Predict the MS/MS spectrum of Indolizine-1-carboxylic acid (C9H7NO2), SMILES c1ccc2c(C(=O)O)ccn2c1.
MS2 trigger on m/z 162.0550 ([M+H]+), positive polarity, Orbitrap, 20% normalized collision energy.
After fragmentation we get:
73.0281 Th / 113; 117.0572 Th / 101 "C8H7N+"; 118.0649 Th / 946 "C8H8N+"; 144.0443 Th / 365 "C9H6NO+"; 162.0549 Th / 999 "C9H8NO2+"
